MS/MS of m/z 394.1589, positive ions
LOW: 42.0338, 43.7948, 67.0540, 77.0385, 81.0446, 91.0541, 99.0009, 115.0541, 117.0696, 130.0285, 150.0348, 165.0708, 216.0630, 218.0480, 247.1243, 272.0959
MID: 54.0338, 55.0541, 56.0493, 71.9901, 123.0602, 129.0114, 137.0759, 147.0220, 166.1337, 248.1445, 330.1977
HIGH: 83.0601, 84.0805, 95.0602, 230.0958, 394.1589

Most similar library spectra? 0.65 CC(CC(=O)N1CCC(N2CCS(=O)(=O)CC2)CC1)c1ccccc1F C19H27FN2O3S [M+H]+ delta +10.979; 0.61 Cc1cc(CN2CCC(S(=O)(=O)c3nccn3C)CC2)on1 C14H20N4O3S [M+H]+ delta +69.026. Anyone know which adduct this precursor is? [M+H]+. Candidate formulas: C19H24FN3O3S (-1.6 ppm), C12H27ClF2N5O3P (+2.1 ppm), C12H21F2N9O2S (+2.4 ppm), C19H27ClF3NS (+2.9 ppm), C17H24ClN7S (+3.5 ppm); 56 CHNOPSFCl formulas within 5 ppm. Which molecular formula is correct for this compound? C19H24FN3O3S. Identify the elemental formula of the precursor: C19H25FN3O3S+. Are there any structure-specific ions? 84.0805 = tetrahydropyridinium (piperidine type). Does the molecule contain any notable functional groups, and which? amide, sulfone, benzene ring, piperidine, imidazole, aryl fluoride. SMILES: n1(C)ccnc1S(=O)(=O)C1CCN(C(=O)CCc2ccc(F)c(C)c2)CC1. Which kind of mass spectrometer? Orbitrap ID-X, MSn scans merged into one pseudo-MS2. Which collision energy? merged NCE 20/30/40/60.
